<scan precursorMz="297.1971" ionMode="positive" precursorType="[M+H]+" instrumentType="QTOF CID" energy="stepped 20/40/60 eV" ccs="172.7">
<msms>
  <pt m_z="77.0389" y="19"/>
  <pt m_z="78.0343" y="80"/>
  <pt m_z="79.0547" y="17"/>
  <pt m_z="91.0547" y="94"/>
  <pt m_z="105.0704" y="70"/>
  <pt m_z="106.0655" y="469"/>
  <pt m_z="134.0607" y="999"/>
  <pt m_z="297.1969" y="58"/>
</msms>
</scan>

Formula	C19H24N2O
Fragments	134.0607 C8H8NO+; 106.0655 C7H8N+; 105.0704 C8H9+; 91.0547 C7H7+; 78.0343 C5H4N+
Name	N-(3-methyl-3-phenylbutan-2-yl)-3-(pyridin-2-yl)propanamide
Smiles	c1ccccc1C(C)(C)C(C)NC(=O)CCc1ccccn1
